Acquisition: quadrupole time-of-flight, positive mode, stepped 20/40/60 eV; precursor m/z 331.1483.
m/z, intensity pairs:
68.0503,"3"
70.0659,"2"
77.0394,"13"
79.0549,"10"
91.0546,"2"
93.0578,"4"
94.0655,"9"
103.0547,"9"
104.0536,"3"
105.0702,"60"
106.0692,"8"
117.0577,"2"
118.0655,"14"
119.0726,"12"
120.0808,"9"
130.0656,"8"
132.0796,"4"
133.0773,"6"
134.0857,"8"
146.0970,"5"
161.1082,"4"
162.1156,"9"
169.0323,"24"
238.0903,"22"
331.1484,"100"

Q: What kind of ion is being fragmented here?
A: [M+H]+
Q: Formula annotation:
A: C18H22N2O2S
Q: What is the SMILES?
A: Cc1ccc(S(=O)(=O)N2CCC(Nc3ccccc3)C2)cc1C
